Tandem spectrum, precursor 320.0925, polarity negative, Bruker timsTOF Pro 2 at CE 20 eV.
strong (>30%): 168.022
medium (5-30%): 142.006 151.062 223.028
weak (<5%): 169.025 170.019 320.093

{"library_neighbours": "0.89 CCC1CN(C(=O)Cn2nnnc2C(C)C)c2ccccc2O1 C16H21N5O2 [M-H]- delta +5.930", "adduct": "[M-H]-", "formula": "C14H16ClN5O2", "precursor_ion": "C14H15ClN5O2-", "fragments": "168.022 C8H7ClNO-, 151.062 C6H7N4O-, 142.006 C6H5ClNO-", "smiles": "CC(C)c1nnnn1CC(=O)N1CCOc2c(Cl)cccc21", "name": "1-(8-chloro-3,4-dihydro-2H-1,4-benzoxazin-4-yl)-2-[5-(propan-2-yl)-1H-1,2,3,4-tetrazol-1-yl]ethan-1-one"}
